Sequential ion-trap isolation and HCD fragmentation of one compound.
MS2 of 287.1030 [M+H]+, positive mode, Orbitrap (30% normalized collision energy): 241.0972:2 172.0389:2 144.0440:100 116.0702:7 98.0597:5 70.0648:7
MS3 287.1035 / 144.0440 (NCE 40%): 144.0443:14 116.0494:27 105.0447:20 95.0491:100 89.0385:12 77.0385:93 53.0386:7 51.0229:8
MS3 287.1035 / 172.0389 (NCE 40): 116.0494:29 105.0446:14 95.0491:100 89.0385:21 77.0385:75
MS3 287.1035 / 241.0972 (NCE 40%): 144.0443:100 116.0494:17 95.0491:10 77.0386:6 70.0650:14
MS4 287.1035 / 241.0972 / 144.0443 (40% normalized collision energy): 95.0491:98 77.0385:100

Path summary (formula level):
C15H15N2O4+, minus C6H9NO3 gives C9H6NO+
C15H15N2O4+, minus C5H9NO2 gives C10H6NO2+
C15H15N2O4+, minus CH2O2 gives C14H13N2O2+, minus C5H7NO gives C9H6NO+
Formula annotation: C15H14N2O4
Structure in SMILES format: O=C(O)C1CCN(C(=O)c2cc(-c3ccccc3)no2)C1
